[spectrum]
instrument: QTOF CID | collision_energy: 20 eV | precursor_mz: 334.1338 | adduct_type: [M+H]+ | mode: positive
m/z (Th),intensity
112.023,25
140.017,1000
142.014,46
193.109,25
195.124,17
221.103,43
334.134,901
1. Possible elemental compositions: C13H13F2N9 (+1.0 ppm), C15H19N5O2S (+1.7 ppm), C18H21FNO2P (-8.6 ppm), C12H20F5N3S (-9.9 ppm); 56 CHNOPSFCl formulas within 10 ppm
2. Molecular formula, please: C15H19N5O2S
3. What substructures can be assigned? amide, methoxy, piperazine, thiazole, pyrimidine
4. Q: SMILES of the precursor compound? N1(C(=O)c2sc(C)nc2C)CCN(c2nccc(OC)n2)CC1
